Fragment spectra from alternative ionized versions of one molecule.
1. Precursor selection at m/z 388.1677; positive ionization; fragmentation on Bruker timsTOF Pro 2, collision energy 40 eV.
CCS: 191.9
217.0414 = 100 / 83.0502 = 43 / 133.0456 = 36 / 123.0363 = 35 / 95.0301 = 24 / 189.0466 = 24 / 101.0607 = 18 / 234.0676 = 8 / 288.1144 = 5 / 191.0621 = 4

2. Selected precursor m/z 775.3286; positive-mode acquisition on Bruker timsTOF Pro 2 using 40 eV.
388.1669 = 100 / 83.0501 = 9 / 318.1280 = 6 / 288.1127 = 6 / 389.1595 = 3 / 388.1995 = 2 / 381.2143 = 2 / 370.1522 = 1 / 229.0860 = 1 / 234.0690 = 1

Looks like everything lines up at 387.1604 from 388.1677 as [M+H]+; 387.1607 from 775.3286 as [2M+H]+ neutral.
{"formula": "C20H22FN3O4", "fragments": "from the [M+H]+ precursor, 217.0414 C11H6FN2O2+, 189.0466 C10H6FN2O+, 101.0607 C5H9O2+, 95.0301 C6H4F+, 83.0502 C5H7O+", "name": "6-{7-ethyl-2,6-dioxa-9-azaspiro[4.5]decane-9-carbonyl}-2-(4-fluorophenyl)-2,3-dihydropyridazin-3-one", "smiles": "CCC1CN(C(=O)c2ccc(=O)n(-c3ccc(F)cc3)n2)CC2(CCOC2)O1"}
